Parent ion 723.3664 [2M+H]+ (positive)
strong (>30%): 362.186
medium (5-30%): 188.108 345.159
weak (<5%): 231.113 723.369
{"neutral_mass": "361.1790", "formula": "C22H23N3O2", "rdbe": "13", "smiles": "c1cc2[nH]c(C(=O)NC(C)c3cccc(N4CCCC4=O)c3)cc2cc1C", "instrument": "Bruker timsTOF Pro 2", "collision_energy": "20 eV", "ccs": "263.0"}
